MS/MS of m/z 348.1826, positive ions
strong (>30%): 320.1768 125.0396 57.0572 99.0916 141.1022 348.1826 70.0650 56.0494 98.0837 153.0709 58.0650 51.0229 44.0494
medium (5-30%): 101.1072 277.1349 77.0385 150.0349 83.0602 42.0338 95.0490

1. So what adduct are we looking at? [M+H]+
2. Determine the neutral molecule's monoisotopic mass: 347.1758
3. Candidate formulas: C17H30FNOS2 (+0.1 ppm), C17H22FN5O2 (-1.2 ppm), C11H28Cl2FN7 (-4.0 ppm); 20 CHNOPSFCl formulas within 5 ppm
4. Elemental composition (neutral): C17H22FN5O2
5. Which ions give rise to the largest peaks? 141.1022 C7H13N2O+; 125.0396 C7H6FO+; 99.0916 C5H11N2+; 70.0650 C4H8N+; 57.0572 C3H7N+
6. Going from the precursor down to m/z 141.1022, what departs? C10H10FN3O
7. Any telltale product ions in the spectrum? 77.0385 = phenyl
8. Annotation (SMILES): CCOc1ccc(-c2cn(CC(=O)N3CCN(C)CC3)nn2)cc1F
9. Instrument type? Orbitrap ID-X, MSn scans merged into one pseudo-MS2
10. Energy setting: merged NCE 15/20/40/60
